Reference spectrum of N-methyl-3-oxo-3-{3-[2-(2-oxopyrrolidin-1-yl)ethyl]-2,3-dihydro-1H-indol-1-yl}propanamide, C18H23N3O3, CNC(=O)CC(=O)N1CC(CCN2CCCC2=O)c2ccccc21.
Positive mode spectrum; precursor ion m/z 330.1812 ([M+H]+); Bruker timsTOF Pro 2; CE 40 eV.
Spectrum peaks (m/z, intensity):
strong (>30%): 98.060 [C5H8NO+] 146.097 [C10H12N+] 231.150 [C14H19N2O+]
medium (5-30%): 70.065 [C4H8N+] 100.040 [C4H6NO2+] 118.065 [C8H8N+] 131.073 [C9H9N+] 138.092 [C8H12NO+] 172.076 [C11H10NO+] 214.087 [C13H12NO2+] 257.128 [C15H17N2O2+] 299.139 [C17H19N2O3+]
weak (<5%): 86.060 [C4H8NO+] 106.065 [C7H8N+] 144.081 [C10H10N+] 186.055 [C11H8NO2+]
Ion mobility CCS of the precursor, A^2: 168.2
